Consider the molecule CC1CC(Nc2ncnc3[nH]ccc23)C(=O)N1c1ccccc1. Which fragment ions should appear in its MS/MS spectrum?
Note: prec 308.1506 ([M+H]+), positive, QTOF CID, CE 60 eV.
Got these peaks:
Medium, 5-30% at m/z 77.0393 [C6H5+], 91.0298 [C5H3N2+], 91.0550, 103.0550 [C8H7+], 118.0659 [C8H8N+], 134.0719, 161.0828 [C8H9N4+], 171.0676 [C9H7N4+], 172.0750 [C11H10NO+], 187.0986 [C10H11N4+].
Strong, 30-100% at m/z 118.0407 [C6H4N3+], 120.0814 [C8H10N+].
